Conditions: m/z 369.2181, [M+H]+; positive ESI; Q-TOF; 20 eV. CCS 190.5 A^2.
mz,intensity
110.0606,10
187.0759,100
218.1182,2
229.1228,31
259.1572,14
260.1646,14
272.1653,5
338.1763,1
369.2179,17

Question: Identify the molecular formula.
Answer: C22H28N2O3
Question: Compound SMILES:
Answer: Cc1noc(C)c1CN(C)C(=O)C1CC12CCOc1ccc(C(C)C)cc12
